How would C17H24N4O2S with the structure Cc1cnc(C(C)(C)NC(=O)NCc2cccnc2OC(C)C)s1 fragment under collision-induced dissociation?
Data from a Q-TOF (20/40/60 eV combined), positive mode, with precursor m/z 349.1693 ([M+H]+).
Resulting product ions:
Intense (> 30 %) at m/z 140.0537.
Moderate (5–30 %) at m/z 73.0108, 108.0451, 157.0802, 183.0596.
Faint (≤ 5 %) at m/z 100.0223, 125.0719, 142.0495, 150.0919, 167.1187.
Ion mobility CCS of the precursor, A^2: 184.0
